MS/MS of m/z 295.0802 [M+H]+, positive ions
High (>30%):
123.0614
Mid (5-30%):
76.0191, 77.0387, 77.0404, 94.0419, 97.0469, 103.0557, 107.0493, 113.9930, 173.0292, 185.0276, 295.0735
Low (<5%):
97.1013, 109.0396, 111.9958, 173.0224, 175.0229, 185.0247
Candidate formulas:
C7H17ClF2N4O2S (+0.1 ppm), C15H15FO3S (+1.1 ppm), C9H11N8O2P (-4.5 ppm), C9H16FN4O2PS (+4.6 ppm), C11H15FO8 (-7.4 ppm); 50 CHNOPSFCl formulas within 10 ppm
What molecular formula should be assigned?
C15H15FO3S
Hallmark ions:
77.0387 = phenyl
Please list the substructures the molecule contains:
sulfone; benzene ring; aryl fluoride
Canonical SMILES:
Cc1cc(F)ccc1COc1ccc(S(C)(=O)=O)cc1
Name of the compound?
4-fluoro-1-[(4-methanesulfonylphenoxy)methyl]-2-methylbenzene
Instrument:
Bruker timsTOF Pro 2
Collision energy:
stepped 20/40/60 eV
CCS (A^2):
171.3
